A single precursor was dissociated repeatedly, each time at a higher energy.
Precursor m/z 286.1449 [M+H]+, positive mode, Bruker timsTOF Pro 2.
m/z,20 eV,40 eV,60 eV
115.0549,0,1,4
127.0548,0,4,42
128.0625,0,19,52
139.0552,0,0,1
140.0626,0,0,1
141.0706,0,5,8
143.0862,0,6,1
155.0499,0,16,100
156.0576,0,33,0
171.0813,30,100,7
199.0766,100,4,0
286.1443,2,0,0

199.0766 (C13H11O2+) rules the low-energy spectrum, and 155.0499 (C11H7O+) rules the high-energy one.
{"fragments": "199.0766 C13H11O2+, 171.0813 C12H11O+, 156.0576 C11H8O+, 155.0499 C11H7O+, 128.0625 C10H8+, 127.0548 C10H7+", "formula": "C17H19NO3", "smiles": "COC(=O)C(NC1CCOC1)c1ccc2ccccc2c1"}
